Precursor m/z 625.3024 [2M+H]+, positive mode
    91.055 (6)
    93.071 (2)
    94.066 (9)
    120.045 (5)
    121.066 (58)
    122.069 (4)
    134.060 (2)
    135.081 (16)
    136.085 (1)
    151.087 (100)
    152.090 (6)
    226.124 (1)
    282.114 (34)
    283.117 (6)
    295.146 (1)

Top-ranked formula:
C18H20N2O3
Major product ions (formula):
282.114 C17H16NO3+; 151.087 C8H11N2O+; 121.066 C8H9O+
Report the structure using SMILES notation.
CNC(=O)c1cccc(NC(=O)CCc2ccccc2OC)c1
Instrument:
Bruker timsTOF Pro 2
Collision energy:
60 eV
Collision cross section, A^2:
238.5
